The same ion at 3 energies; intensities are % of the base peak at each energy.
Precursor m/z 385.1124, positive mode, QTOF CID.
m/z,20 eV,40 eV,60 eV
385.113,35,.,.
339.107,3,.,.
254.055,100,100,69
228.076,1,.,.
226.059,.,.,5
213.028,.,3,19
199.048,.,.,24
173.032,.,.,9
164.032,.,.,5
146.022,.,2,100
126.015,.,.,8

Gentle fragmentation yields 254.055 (C11H7F3N3O+) as the main ion, while stronger fragmentation makes 146.022 (C6H3F3N+) the main ion.
1. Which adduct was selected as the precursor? [M+H]+
2. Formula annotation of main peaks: 254.055 C11H7F3N3O+; 146.022 C6H3F3N+
3. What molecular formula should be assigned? C16H15F3N4O4
4. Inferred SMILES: N1(C(=O)c2cnn(-c3ccc(C(F)(F)F)cn3)c2C)CCOC(C(=O)O)C1
